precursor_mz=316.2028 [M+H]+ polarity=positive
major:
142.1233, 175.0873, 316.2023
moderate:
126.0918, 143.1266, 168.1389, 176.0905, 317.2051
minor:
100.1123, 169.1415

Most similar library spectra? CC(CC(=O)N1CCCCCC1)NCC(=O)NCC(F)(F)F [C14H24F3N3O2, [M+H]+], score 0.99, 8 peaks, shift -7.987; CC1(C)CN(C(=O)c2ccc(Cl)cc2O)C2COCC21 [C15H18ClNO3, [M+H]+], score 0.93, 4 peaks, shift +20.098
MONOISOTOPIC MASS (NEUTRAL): 315.1947
Candidate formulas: C15H26FN3O3 (-0.9 ppm), C9H27FN7O2P (+2.3 ppm), C18H25N3O2 (+2.7 ppm), C13H25F4N3O (+6.8 ppm), C11H22FN9O (+7.6 ppm); 18 CHNOPSFCl formulas within 10 ppm
Predicted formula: C18H25N3O2
Identify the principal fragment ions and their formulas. 175.0873 C10H11N2O+, 168.1389 C10H18NO+, 142.1233 C8H16NO+, 126.0918 C7H12NO+
Inferred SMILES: N1Cc2ccc(NC(C)CC(=O)N3CCCCCC3)cc2C1=O
Instrument: Bruker timsTOF Pro 2
Collision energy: 20 eV
CCS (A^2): 180.9
